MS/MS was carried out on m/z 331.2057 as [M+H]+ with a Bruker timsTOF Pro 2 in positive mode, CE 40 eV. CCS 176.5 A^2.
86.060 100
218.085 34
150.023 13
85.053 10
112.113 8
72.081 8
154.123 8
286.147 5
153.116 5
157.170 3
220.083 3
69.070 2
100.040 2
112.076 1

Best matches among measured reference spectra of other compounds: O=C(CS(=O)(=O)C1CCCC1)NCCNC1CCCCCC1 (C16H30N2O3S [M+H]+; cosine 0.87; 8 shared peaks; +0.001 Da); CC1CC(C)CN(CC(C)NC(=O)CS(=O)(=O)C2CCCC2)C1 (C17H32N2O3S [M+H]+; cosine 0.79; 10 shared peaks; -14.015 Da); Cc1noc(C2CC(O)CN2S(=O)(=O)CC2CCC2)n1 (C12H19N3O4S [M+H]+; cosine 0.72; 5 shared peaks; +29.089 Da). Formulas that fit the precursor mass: C16H30N2O3S (+2.1 ppm), C17H23FN6 (+4.8 ppm), C11H28F2N6OS (-8.8 ppm), C14H29F3N2OS (+9.6 ppm); 22 CHNOPSFCl formulas within 10 ppm. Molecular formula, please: C16H30N2O3S. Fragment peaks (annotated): 218.085 C9H16NO3S+, 112.113 C7H14N+, 72.081 C4H10N+. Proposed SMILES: CN(C)CCN(C(=O)CS(=O)(=O)C1CCCC1)C1CCCC1.
